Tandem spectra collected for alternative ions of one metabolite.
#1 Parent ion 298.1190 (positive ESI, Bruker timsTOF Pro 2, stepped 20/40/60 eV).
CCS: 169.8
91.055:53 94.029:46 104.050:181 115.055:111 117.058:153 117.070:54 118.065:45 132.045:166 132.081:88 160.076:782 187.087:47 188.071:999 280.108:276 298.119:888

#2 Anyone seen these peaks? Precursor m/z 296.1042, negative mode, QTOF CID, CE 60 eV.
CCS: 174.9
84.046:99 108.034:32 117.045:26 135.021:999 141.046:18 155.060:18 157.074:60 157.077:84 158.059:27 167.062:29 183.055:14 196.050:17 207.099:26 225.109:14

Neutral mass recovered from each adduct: 297.1117 from 298.1190 as [M+H]+; 297.1115 from 296.1042 as [M-H]-.
Formula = C16H15N3O3
Fragments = from the [M-H]- precursor, 157.077 C10H9N2-; 135.021 C6H3N2O2-; 108.034 C5H4N2O-; 84.046 C4H6NO-
Name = N-(3-hydroxypyridin-2-yl)-3-(2-oxopyrrolidin-1-yl)benzamide
Smiles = O=C1CCCN1c1cccc(C(=O)Nc2ncccc2O)c1
